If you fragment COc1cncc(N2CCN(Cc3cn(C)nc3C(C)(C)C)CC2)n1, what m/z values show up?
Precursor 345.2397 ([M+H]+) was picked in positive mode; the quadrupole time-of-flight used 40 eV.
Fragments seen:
mz 97.077 height 13, mz 109.077 height 20, mz 123.093 height 4, mz 151.124 height 100
